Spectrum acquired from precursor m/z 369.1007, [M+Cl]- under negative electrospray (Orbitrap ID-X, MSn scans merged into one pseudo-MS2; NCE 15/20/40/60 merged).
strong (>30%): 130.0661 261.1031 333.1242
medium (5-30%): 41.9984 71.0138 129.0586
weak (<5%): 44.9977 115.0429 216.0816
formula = C20H18N2O3
smiles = Cc1[nH]c2ccccc2c1C1c2ccccc2C(=O)N1CCC(=O)O
